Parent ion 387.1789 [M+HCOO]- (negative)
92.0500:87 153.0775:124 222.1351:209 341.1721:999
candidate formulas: C17H22N6O2 (+0.8 ppm), C11H28Cl2N8 (-2.0 ppm), C16H26F4O3 (-3.2 ppm), C16H26N2O6 (+4.7 ppm); 22 CHNOPSFCl formulas within 5 ppm
formula: C17H22N6O2
fragments: 341.1721 C17H21N6O2-, 222.1351 C10H16N5O-, 92.0500 C6H6N-
smiles: c1ccccc1NC(=O)Nc1cnc(N2CCOCC2)nc1N(C)C
instrument: Orbitrap ID-X
collision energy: NCE 15%
